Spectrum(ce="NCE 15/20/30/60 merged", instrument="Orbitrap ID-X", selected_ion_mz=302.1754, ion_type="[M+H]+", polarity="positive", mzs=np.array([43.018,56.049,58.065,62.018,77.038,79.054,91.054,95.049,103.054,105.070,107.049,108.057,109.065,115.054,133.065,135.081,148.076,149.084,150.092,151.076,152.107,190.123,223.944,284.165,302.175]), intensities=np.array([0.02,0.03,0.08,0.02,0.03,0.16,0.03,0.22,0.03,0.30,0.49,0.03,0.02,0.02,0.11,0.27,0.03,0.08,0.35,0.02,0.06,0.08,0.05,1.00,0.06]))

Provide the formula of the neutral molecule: C18H23NO3. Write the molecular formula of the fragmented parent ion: C18H24NO3+. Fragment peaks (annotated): 284.165 C18H22NO2+; 150.092 C9H12NO+; 107.049 C7H7O+. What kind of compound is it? Benzene and substituted derivatives / Phenylpropanes. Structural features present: phenol; alcohol; secondary amine; benzene ring. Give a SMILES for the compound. CC(COc1ccccc1)NC(C)C(O)c1ccc(O)cc1. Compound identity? isoxsuprine.
